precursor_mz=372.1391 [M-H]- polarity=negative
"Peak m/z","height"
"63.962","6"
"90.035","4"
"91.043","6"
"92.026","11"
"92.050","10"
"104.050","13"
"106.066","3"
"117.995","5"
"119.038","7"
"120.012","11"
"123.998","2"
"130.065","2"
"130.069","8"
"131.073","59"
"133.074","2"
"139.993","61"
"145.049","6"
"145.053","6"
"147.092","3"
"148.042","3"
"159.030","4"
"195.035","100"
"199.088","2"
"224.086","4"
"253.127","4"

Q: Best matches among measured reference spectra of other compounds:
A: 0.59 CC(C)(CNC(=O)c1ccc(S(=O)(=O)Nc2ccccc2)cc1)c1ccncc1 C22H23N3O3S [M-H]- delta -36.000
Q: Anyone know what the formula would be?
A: C19H23N3O3S
Q: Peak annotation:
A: 195.035 C9H9NO2S-; 120.012 C3H6NO2S-; 104.050 C7H6N-
Q: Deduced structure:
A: CCC1c2cccn2CCN1C(=O)c1ccc(S(=O)(=O)NCC=C)cc1
Q: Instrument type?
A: Bruker timsTOF Pro 2
Q: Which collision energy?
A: 60 eV
Q: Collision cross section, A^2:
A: 196.2
